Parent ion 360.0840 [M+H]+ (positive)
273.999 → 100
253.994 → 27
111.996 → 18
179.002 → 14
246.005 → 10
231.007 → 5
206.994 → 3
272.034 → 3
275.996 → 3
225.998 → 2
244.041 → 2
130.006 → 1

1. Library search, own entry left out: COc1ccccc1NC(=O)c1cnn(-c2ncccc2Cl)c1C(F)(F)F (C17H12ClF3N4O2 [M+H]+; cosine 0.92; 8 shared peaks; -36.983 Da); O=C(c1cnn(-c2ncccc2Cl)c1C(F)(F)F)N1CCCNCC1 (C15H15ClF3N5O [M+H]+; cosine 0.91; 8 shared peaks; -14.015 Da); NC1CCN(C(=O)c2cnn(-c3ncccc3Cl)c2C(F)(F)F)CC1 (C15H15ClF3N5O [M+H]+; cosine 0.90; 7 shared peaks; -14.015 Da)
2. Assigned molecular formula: C14H13ClF3N5O
3. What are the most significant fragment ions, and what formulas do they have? 273.999 C10H4ClF3N3O+; 253.994 C10H3ClF2N3O+; 246.005 C9H4ClF3N3+; 231.007 C10H4ClN4O+
4. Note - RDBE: 9
5. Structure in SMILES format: NC1CCN(C(=O)c2cnn(-c3ncccc3Cl)c2C(F)(F)F)C1
6. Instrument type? Bruker timsTOF Pro 2
7. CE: 40 eV
8. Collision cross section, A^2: 172.6
